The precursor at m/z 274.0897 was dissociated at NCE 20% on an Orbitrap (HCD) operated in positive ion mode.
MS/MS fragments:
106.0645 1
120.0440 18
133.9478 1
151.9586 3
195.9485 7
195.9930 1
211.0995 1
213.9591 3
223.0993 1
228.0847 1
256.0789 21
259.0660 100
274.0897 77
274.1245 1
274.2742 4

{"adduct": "[M+H]+", "candidate_formulas": "C9H14F3NO5 (+0.1 ppm), C6H17FN5O2PS (-0.1 ppm), C15H15NO2S (+0.3 ppm), C12H16FNO3S (-3.9 ppm); 14 CHNOPSFCl formulas within 5 ppm", "formula": "C15H15NO2S", "smiles": "Cc1ccc(C(=O)Cc2ccc([S+](C)[O-])cc2)cn1"}
